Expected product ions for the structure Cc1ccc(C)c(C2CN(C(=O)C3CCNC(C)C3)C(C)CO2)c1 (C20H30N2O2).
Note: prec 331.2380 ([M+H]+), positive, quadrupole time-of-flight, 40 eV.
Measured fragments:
strong (>30%): 98.0967 [C6H12N+] 126.0918 [C7H12NO+] 206.1550 [C13H20NO+]
medium (5-30%): 83.0858 [C6H11+] 108.0811 [C7H10N+] 148.1127 [C10H14N+]
weak (<5%): 93.0574 [C6H7N+] 119.0862 [C9H11+] 131.0863 [C10H11+] 188.1443 [C13H18N+]
